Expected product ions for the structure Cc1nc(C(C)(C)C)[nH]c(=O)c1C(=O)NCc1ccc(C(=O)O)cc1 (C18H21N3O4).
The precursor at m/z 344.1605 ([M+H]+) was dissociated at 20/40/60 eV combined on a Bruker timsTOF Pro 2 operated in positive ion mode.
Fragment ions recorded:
193.098	999	C10H13N2O2+
344.161	364	C18H22N3O4+
135.045	151	C8H7O2+
107.050	115	C7H7O+
84.082	99
125.108	94	C7H13N2+
110.024	59
326.151	54	C18H20N3O3+
